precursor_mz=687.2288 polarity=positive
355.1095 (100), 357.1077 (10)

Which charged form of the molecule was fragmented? [2M+Na]+. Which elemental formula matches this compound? C17H20N2O3S. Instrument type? Bruker timsTOF Pro 2. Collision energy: 20/40/60 eV combined. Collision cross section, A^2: 272.3.
